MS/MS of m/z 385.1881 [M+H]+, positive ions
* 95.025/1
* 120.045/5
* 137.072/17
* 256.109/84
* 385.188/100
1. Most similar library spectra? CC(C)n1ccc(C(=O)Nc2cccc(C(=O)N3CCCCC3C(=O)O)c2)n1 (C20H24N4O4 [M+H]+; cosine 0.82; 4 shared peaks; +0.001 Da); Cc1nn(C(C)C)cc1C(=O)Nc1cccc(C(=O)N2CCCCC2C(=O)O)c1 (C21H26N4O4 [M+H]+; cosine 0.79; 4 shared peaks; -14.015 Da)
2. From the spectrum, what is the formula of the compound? C20H24N4O4
3. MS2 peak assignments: 256.109 C14H14N3O2+; 137.072 C7H9N2O+; 120.045 C7H6NO+
4. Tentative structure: CC(C)n1ccc(C(=O)Nc2ccc(C(=O)N3CCC(C(=O)O)CC3)cc2)n1
5. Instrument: Bruker timsTOF Pro 2
6. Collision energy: 20 eV
7. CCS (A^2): 205.9
